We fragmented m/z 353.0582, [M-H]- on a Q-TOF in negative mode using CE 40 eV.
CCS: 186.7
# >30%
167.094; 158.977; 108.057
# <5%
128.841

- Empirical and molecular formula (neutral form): C15H16Cl2N4O2
- Give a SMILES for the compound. c1(CC(=O)NCC2CCC(c3ncn[nH]3)O2)c(Cl)cccc1Cl
